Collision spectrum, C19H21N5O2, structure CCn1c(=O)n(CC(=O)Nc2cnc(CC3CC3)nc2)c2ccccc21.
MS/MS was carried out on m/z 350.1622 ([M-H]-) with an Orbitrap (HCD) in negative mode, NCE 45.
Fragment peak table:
117.045 Th, 12;
133.040 Th, 13;
148.087 Th, 33;
161.071 Th, 100;
173.071 Th, 8;
174.067 Th, 3;
175.087 Th, 6;
196.016 Th, 5;
201.066 Th, 5;
350.162 Th, 6
